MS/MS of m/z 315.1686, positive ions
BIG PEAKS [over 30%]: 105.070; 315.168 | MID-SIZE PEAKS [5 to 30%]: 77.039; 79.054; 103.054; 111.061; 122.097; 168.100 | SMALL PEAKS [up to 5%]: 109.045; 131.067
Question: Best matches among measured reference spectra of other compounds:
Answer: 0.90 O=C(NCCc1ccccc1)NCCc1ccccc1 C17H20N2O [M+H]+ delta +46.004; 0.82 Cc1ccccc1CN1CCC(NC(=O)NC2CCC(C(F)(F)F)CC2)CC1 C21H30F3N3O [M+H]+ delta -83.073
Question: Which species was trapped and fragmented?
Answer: [M+H]+
Question: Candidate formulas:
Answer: C16H21F3N2O (+2.3 ppm), C15H26ClF3O (-3.5 ppm), C10H23FN4O6 (+3.7 ppm); 32 CHNOPSFCl formulas within 10 ppm
Question: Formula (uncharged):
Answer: C16H21F3N2O
Question: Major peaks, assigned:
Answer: 122.097 C8H12N+, 105.070 C8H9+, 103.054 C8H7+, 79.054 C6H7+, 77.039 C6H5+
Question: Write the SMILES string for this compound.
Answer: c1(CCNC(=O)NC2CCCC(C(F)(F)F)C2)ccccc1
Question: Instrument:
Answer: Bruker timsTOF Pro 2
Question: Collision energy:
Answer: 20/40/60 eV combined
Question: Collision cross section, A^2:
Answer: 169.0
